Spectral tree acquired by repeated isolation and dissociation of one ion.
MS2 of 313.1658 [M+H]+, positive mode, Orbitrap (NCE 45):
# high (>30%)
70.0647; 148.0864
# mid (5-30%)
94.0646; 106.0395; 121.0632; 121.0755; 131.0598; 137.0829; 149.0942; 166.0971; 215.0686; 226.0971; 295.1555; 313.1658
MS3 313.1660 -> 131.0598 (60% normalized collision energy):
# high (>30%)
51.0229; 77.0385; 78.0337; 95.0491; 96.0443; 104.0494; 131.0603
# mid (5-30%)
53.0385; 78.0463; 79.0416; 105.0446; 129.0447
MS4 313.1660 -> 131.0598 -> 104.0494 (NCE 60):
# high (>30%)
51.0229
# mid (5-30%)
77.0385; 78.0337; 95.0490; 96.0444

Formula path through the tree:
C17H21N4O2+ -(C9H14N2O2)-> C8H7N2+ -(CHN)-> C7H6N+
Anyone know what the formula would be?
C17H20N4O2
In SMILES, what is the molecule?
CCOc1ccc(NC(=O)c2cncc(N3CCCC3)n2)cc1
